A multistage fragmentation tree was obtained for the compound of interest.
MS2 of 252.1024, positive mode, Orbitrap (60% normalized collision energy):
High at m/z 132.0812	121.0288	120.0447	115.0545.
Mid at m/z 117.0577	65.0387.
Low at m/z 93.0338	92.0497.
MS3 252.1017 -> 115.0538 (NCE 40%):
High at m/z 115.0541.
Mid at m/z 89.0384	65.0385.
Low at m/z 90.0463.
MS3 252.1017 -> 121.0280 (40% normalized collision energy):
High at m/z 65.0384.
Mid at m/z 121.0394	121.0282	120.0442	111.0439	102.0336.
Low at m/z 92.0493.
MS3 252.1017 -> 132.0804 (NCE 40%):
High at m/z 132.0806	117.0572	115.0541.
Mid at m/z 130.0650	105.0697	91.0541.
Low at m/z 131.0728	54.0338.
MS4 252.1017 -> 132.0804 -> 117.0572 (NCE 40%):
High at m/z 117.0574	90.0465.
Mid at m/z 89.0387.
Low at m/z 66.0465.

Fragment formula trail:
C16H14NO2+ -(C7H7NO2)-> C9H7+
C16H14NO2+ -(C9H9N)-> C7H5O2+
C16H14NO2+ -(C7H4O2)-> C9H10N+ -(CH3)-> C8H7N+
{"adduct": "[M+H]+", "formula": "C16H13NO2", "smiles": "Oc1ccccc1C1=NC2c3ccccc3CC2O1"}
